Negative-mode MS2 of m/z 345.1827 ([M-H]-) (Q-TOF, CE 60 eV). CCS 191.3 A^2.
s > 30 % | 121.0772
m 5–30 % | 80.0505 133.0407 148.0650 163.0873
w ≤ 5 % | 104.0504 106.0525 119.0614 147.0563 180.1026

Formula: C19H26N2O4
Smiles: CC(=O)Nc1cc(NC(=O)CC2(C(=O)O)CCCCCC2)ccc1C
